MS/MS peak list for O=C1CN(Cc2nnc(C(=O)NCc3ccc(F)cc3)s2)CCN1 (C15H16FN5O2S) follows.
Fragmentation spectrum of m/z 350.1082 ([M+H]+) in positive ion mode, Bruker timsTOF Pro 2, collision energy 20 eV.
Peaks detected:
strong (>30%): 113.0715 [C5H9N2O+] 85.0763 [C4H9N2+]
medium (5-30%): 322.1128 [C14H17FN5OS+] 109.0454 [C7H6F+]
weak (<5%): 350.1066 [C15H17FN5O2S+] 238.0462 [C10H9FN3OS+]
